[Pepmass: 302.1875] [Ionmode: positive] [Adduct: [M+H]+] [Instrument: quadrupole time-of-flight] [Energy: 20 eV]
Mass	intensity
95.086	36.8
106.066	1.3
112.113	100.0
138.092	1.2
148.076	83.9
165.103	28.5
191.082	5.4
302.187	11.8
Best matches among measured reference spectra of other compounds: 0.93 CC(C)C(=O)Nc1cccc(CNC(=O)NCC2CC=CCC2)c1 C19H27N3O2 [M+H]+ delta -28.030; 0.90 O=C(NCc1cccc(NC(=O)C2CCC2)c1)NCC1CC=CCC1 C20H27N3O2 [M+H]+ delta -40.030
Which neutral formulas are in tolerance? C14H24FN3O3 (+0.2 ppm), C10H23N9S (+1.7 ppm), C17H23N3O2 (+4.0 ppm), C14H24F5N (-8.9 ppm); 17 CHNOPSFCl formulas within 10 ppm
Elemental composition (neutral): C17H23N3O2
What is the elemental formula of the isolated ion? C17H24N3O2+
Annotated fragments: 191.082 C10H11N2O2+, 165.103 C9H13N2O+, 148.076 C9H10NO+, 112.113 C7H14N+, 95.086 C7H11+
Assigned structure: CC(=O)Nc1cccc(CNC(=O)NCC2CC=CCC2)c1
Can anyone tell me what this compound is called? N-{3-[({[(cyclohex-3-en-1-yl)methyl]carbamoyl}amino)methyl]phenyl}acetamide
